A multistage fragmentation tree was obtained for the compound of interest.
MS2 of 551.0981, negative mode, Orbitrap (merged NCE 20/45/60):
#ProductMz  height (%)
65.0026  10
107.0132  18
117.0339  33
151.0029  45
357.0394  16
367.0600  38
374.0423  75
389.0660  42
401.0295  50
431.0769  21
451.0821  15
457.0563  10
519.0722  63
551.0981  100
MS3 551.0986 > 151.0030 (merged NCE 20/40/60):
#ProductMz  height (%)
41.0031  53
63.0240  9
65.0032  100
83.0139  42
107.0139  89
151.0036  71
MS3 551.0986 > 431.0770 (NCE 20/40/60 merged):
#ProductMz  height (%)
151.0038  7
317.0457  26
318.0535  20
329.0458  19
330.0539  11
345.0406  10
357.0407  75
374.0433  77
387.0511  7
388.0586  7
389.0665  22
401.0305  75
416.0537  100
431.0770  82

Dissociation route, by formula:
C31H19O10- -(C7H4O2)-> C24H15O8-
Adduct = [M-H]-
Formula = C31H20O10
Class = Flavonoids
Np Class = Shikimates and Phenylpropanoids / Flavonoids / Flavones
Smiles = COc1ccc(-c2cc(=O)c3c(O)cc(O)cc3o2)cc1-c1c(O)cc(O)c2c(=O)cc(-c3ccc(O)cc3)oc12
Name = Bilobetin
